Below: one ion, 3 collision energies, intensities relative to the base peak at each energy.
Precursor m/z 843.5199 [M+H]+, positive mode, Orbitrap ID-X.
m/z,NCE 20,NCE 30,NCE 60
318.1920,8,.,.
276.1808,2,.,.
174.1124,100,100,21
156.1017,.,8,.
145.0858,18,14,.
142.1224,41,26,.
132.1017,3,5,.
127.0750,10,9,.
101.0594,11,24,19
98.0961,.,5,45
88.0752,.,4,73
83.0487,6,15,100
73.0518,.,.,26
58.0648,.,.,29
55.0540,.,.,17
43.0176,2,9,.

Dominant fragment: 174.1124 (C8H16NO3+) at low energy, 83.0487 (C5H7O+) at high energy.
1. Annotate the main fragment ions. 174.1124 C8H16NO3+; 145.0858 C7H13O3+; 142.1224 C8H16NO+; 127.0750 C7H11O2+; 101.0594 C5H9O2+; 98.0961 C6H12N+; 88.0752 C4H10NO+; 83.0487 C5H7O+
2. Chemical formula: C43H74N2O14
3. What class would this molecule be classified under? Carbohydrates and carbohydrate conjugates
4. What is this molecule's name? Spiramycin
5. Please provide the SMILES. COC1C(O)CC(=O)OC(C)CC=CC=CC(OC2CCC(N(C)C)C(C)O2)C(C)CC(CC=O)C1OC1OC(C)C(OC2CC(C)(O)C(O)C(C)O2)C(N(C)C)C1O
6. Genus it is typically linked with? Streptomyces
